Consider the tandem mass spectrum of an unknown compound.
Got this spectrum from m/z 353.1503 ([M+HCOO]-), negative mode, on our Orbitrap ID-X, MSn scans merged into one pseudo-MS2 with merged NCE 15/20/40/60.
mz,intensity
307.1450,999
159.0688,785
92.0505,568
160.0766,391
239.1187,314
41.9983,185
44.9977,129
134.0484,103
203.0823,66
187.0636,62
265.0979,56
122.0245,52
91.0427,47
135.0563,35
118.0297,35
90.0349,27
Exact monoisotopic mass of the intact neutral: 308.1525. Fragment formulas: 307.1450 C19H19N2O2-; 159.0688 C10H9NO-; 92.0505 C6H6N-. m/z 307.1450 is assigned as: C19H19N2O2-. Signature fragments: 41.9983 = cyanate. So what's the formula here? C19H20N2O2. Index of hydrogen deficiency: 11. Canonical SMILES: CC(NC(=O)c1ccc(NC(=O)C2CC2)cc1)c1ccccc1.
